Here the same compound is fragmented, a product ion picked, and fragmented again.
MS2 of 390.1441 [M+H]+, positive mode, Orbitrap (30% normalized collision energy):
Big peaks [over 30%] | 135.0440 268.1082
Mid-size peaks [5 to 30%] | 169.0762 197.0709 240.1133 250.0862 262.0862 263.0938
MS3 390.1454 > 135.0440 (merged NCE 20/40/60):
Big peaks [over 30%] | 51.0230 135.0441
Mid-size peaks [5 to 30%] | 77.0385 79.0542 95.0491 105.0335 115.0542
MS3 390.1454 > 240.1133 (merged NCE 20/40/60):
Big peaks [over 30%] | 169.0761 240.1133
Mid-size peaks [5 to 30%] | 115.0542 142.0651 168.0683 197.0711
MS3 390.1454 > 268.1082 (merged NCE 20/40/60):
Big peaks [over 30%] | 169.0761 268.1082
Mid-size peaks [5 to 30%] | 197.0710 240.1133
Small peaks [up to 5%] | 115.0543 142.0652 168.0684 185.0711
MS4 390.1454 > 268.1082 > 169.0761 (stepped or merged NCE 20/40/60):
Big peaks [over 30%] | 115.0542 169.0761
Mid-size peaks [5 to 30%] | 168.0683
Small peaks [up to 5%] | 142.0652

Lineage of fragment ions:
C22H20N3O4+ -(C14H13N3O2)-> C8H7O2+
C22H20N3O4+ -(C8H6O3)-> C14H14N3O+
C22H20N3O4+ -(C7H6O2)-> C15H14N3O2+ -(C4H5NO2)-> C11H9N2+
Q: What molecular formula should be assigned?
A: C22H19N3O4
Q: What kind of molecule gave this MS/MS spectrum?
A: Organoheterocyclic compounds > Indoles and derivatives > Pyridoindoles
Q: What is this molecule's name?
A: Tadalafil
Q: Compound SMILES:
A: CN1CC(=O)N2C(Cc3c([nH]c4ccccc34)C2c2ccc3c(c2)OCO3)C1=O
